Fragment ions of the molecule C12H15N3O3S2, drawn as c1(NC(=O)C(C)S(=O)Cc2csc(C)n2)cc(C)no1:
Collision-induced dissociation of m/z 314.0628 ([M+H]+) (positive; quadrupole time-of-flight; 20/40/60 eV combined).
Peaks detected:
ABUNDANT: 112.022 [C5H6NS+], 113.030 [C5H7NS+]
LESS ABUNDANT: 70.996 [C3H3S+], 143.994 [C5H6NS2+], 162.005 [C5H8NOS2+], 198.005 [C8H8NOS2+], 210.070, 296.053 [C12H14N3O2S2+]
Ion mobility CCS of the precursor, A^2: 160.7
